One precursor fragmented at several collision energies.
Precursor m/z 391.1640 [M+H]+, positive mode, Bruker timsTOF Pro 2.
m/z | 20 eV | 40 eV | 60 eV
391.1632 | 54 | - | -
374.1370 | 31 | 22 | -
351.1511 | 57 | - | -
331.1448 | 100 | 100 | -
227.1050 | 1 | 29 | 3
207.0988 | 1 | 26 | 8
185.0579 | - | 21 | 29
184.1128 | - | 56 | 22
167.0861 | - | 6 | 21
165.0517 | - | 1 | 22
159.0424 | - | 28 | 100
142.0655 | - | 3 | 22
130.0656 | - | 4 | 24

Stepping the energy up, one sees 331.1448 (C21H19N2O2+) lose its lead to 159.0424 (C8H6F3+).
Fragments: 374.1370 C21H19F3NO2+; 351.1511 C21H20FN2O2+; 331.1448 C21H19N2O2+; 227.1050 C13H14F3+; 185.0579 C10H8F3+; 159.0424 C8H6F3+
Formula: C21H21F3N2O2
Smiles: c1ccc(C2(C(=O)Nc3cccc(C(N)=O)c3)CCCCC2)cc1C(F)(F)F
